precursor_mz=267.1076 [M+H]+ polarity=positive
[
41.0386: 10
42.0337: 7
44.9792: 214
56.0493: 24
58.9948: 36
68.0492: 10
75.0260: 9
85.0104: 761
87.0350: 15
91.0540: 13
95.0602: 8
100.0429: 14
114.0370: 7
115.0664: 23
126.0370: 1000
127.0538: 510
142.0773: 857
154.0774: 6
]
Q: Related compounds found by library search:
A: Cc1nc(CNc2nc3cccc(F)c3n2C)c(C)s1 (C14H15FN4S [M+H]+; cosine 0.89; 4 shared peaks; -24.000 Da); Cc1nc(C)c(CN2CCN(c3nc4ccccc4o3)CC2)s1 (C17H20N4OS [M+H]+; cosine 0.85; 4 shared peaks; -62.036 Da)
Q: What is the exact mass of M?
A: 266.1001
Q: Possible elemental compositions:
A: C6H14F4N4O3 (+0.5 ppm), C10H18O8 (+0.6 ppm), C12H15FN4S (+0.7 ppm), C10H17F2N2O2P (+2.8 ppm), C9H16F2N4OS (-3.6 ppm); 10 CHNOPSFCl formulas within 5 ppm
Q: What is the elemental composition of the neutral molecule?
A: C12H15FN4S
Q: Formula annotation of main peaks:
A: 142.0773 C6H9FN3+; 126.0370 C6H8NS+
Q: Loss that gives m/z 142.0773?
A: C6H7NS
Q: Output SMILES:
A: CCc1ncnc(NCc2sc(C)nc2C)c1F
Q: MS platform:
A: Orbitrap ID-X
Q: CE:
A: 60% (normalized)
